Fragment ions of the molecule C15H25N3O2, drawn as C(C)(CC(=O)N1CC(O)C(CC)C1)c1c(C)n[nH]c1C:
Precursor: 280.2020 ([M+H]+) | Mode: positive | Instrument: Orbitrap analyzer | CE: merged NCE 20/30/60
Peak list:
strong (>30%): 123.0913 [C7H11N2+] 280.2020 [C15H26N3O2+]
medium (5-30%): 82.0647 [C5H8N+] 86.0961 [C5H12N+] 98.0960 [C6H12N+] 116.1066 [C6H14NO+]
weak (<5%): 42.0337 [C2H4N+] 55.0540 [C4H7+] 67.0413 [C4H5N+] 165.1019 [C9H13N2O+]
